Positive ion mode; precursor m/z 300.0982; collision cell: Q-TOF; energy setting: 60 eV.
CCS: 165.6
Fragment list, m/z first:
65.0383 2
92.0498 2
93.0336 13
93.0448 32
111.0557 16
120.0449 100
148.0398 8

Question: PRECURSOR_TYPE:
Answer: [M+H]+
Question: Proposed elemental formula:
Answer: C15H13N3O4
Question: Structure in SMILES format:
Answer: O=C(CC1Oc2ccccc2NC1=O)Nc1cccnc1O
Question: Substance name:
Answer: N-(2-hydroxypyridin-3-yl)-2-(3-oxo-3,4-dihydro-2H-1,4-benzoxazin-2-yl)acetamide
